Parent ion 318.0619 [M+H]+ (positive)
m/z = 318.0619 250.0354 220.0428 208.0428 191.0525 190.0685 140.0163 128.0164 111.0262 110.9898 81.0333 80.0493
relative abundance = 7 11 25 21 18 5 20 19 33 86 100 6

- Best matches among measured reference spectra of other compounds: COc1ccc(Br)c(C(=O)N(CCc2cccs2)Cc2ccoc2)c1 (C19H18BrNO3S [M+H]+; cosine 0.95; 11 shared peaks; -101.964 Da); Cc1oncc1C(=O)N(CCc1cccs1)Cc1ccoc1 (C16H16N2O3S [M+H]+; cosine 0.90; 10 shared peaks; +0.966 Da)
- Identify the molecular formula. C16H15NO2S2
- Write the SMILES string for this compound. O=C(c1cccs1)N(CCc1cccs1)Cc1ccoc1
- Instrument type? Orbitrap ID-X
- Energy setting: 20% (normalized)
